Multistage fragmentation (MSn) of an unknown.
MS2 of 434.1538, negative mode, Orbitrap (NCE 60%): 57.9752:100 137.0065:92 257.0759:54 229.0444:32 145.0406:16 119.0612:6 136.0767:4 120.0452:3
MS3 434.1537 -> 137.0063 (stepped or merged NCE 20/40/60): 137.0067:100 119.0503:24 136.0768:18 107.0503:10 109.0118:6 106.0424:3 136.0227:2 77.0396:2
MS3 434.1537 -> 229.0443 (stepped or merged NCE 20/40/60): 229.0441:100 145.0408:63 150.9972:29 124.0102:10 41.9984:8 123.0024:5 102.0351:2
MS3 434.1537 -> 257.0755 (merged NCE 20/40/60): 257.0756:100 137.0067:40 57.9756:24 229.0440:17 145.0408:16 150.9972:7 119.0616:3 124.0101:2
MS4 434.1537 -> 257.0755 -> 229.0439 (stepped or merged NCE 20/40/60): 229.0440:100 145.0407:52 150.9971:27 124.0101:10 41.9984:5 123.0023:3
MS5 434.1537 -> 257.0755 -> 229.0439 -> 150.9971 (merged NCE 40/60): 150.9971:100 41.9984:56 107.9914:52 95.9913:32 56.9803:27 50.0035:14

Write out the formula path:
C24H24N3O3S- -(C12H15NO2)-> C12H9N2OS-
C24H24N3O3S- -(C10H11NO2)-> C14H13N2OS- -(C2H4)-> C12H9N2OS- -(C6H6)-> C6H3N2OS-
Precursor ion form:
[M-H]-
Give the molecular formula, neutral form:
C24H25N3O3S
Putative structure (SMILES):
O(C)c1ccccc1CCNC(=O)C1CCCc2sc(NC(=O)c3ccccc3)nc21
